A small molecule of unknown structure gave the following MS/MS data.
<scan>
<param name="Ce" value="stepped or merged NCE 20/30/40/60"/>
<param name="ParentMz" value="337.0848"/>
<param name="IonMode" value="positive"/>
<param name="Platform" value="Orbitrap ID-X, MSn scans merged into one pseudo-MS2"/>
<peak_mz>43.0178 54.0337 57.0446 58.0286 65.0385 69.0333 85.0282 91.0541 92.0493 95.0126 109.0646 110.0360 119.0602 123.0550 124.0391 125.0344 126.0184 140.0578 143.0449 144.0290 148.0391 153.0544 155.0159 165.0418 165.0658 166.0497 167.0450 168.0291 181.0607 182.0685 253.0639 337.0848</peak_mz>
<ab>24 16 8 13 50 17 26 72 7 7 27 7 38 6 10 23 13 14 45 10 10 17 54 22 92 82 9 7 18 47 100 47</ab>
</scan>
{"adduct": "[M+H]+", "formula": "C15H16N2O5S", "smiles": "CC(=O)c1c(NNS(=O)(=O)c2ccc(C)cc2)oc(C)cc1=O"}
